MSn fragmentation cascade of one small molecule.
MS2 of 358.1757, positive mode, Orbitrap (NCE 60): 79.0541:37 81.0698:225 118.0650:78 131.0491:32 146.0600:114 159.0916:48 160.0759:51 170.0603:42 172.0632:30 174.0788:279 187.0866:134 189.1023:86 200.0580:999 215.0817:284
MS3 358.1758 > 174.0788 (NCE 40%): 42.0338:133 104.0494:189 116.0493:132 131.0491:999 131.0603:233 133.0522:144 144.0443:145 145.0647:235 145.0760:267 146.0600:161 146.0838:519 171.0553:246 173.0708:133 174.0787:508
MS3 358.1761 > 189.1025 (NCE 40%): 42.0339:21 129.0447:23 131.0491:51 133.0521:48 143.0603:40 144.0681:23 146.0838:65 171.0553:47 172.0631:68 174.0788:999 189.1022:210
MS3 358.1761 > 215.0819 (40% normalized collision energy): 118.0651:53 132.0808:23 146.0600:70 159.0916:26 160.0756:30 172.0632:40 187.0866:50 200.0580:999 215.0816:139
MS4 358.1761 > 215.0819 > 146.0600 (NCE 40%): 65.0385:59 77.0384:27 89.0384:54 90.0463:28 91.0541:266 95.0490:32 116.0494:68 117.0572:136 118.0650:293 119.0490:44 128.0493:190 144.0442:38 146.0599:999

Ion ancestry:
C19H24N3O4+ -(C9H14NO3)-> C10H10N2O+
C19H24N3O4+ -(C8H11NO3)-> C11H13N2O+
C19H24N3O4+ -(C7H13NO2)-> C12H11N2O2+
Q: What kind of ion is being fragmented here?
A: [M+H]+
Q: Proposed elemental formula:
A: C19H23N3O4
Q: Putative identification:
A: 4-[3-(2-methoxyphenyl)-1-methyl-1H-pyrazole-4-amido]cyclohexane-1-carboxylic acid
Q: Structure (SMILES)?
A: c1(OC)ccccc1-c1nn(C)cc1C(=O)NC1CCC(C(=O)O)CC1
